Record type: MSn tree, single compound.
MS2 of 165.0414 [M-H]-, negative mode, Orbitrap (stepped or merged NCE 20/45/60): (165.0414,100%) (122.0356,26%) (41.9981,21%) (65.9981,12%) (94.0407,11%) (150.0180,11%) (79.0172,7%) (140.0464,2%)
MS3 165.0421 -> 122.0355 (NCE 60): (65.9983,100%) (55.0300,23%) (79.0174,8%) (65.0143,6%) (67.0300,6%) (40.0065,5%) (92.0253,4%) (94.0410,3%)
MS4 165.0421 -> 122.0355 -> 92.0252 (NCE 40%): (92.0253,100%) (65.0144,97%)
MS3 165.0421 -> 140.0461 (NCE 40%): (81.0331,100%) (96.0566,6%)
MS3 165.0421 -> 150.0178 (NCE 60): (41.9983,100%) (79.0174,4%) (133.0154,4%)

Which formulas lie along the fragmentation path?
C6H5N4O2- -(CHNO)-> C5H4N3O- -(CH2O)-> C4H2N3-
C6H5N4O2- -(CH3)-> C5H2N4O2-
formula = C6H6N4O2
class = Purines and purine derivatives
np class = Alkaloids > Pseudoalkaloids > Purine alkaloids
smiles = Cn1c(=O)[nH]c(=O)c2[nH]cnc21
name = 3-Methylxanthine
